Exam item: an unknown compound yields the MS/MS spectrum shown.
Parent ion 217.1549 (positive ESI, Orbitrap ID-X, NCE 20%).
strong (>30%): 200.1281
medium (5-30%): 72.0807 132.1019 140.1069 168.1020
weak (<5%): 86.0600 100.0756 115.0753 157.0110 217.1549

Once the [M+H]+ adduct is accounted for, M = 217.1549 - 1.0073 = 216.1476 Da.
At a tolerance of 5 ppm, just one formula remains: C10H20N2O3, with +1.1 ppm error and an RDBE of 2.
Fragments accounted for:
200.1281 C10H18NO3+, loss of ammonia (H3N)
168.1020 C9H14NO2+, loss of CH7NO
140.1069 C8H14NO+, loss of C2H7NO2
132.1019 C6H14NO2+, loss of C4H7NO
100.0756 C5H10NO+, loss of C5H11NO2
72.0807 C4H10N+, loss of C6H11NO3
Each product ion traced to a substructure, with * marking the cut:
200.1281 *CCCC(=O)NCC(C)(C)C(=O)OC
168.1020 *CCCC(=O)NCC(C)(C)C(*)=O
140.1069 *CCCC(=O)NCC(*)(C)C
132.1019 *NCC(C)(C)C(=O)OC
Correct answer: COC(=O)C(C)(C)CNC(=O)CCCN with formula C10H20N2O3
